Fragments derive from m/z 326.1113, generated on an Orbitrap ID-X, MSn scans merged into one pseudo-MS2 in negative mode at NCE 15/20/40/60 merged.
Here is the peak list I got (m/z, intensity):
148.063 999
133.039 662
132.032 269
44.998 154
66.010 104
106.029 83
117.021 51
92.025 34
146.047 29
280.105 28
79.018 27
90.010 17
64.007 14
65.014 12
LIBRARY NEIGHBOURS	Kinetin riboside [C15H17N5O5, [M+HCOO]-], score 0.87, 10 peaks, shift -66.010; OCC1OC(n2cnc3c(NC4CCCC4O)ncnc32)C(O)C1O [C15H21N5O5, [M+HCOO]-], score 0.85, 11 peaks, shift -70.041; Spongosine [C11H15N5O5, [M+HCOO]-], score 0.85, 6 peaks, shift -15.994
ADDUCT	[M+HCOO]-
FORMULA	C11H15N5O4
FRAGMENTS	148.063 C6H6N5-, 133.039 C5H3N5-, 132.032 C5H2N5-
GROUPS	alcohol; imidazole; pyrimidine
SMILES	CNc1ncnc2c1ncn2C1OC(CO)C(O)C1O
NAME	N6-Methyladenosine
